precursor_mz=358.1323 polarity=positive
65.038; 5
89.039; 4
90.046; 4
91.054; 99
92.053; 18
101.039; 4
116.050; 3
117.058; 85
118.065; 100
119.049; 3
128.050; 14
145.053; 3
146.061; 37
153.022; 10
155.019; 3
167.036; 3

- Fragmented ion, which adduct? [M+H]+
- Formulas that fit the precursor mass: C15H21FN3O4P (-1.0 ppm), C19H20ClN3O2 (+1.7 ppm), C14H26ClFNO4P (-6.1 ppm), C22H16FN3O (-7.6 ppm); 73 CHNOPSFCl formulas within 10 ppm
- What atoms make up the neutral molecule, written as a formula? C19H20ClN3O2
- Fragmentation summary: 118.065 C8H8N+; 117.058 C8H7N+; 91.054 C7H7+
- Structural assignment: O=C(Nc1cccc(Cl)c1N1CCOCC1)C1CC1c1cccnc1
- Instrument: Bruker timsTOF Pro 2
- CE: 60 eV
- Collision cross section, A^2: 193.9
